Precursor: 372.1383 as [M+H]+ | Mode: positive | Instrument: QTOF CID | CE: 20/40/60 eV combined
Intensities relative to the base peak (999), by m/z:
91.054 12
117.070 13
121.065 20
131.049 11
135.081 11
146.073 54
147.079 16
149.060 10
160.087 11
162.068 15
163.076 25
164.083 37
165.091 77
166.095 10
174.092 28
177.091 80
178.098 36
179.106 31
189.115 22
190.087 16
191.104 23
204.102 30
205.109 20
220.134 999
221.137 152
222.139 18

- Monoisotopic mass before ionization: 371.1304
- Precursor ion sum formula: C19H22N3O3S+
- Which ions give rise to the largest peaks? 220.134 C13H18NO2+; 204.102 C12H14NO2+; 179.106 C11H15O2+; 177.091 C11H13O2+; 165.091 C10H13O2+
- m/z 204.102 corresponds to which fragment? C12H14NO2+
- Name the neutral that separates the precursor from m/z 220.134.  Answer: C6H4N2OS
- Characteristic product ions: 121.065 = methoxybenzyl
- Which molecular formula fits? C19H21N3O3S
- Total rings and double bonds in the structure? 11
- Does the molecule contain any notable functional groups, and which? methoxy, tertiary amine, benzene ring, thiophene
- Translate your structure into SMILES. COc1cc2c(cc1OC)CN(C(C)c1nc(-c3cccs3)no1)CC2
- Which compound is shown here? 6,7-dimethoxy-2-{1-[3-(thiophen-2-yl)-1,2,4-oxadiazol-5-yl]ethyl}-1,2,3,4-tetrahydroisoquinoline
